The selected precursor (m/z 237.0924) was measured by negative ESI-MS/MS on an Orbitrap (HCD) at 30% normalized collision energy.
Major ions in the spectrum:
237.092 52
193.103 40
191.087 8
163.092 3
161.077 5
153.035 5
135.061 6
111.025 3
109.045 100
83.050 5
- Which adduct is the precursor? [M-H]-
- What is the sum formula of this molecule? C13H15FO3
- Report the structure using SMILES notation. O=C(O)C1(Cc2ccc(F)cc2)CCCCO1
